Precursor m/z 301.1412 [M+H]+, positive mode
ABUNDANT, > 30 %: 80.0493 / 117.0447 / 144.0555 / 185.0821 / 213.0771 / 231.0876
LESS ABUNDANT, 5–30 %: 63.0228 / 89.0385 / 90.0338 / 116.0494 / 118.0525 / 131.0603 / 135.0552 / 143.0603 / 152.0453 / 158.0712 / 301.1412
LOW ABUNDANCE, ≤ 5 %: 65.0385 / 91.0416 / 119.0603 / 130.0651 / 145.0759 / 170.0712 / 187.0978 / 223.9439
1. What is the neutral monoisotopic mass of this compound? 300.1335
2. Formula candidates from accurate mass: C16H19F3O2 (+0.7 ppm), C14H16N6O2 (+1.5 ppm), C13H20F4O3 (-3.1 ppm), C9H17ClN10 (+4.3 ppm); 19 CHNOPSFCl formulas within 5 ppm
3. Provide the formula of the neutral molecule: C14H16N6O2
4. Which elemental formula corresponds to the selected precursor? C14H17N6O2+
5. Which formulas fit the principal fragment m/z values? 143.0603 C9H7N2+; 90.0338 C6H4N+; 80.0493 C5H6N+
6. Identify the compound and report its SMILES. CC1=C(C(=O)OC(C)C)C(c2cccnc2)n2nnnc2N1
7. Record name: isopropyl 5-methyl-7-(3-pyridinyl)-4,7-dihydrotetraazolo[1,5-a]pyrimidine-6-carboxylate
8. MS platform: Orbitrap ID-X, MSn scans merged into one pseudo-MS2
9. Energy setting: merged NCE 20/30/40/60
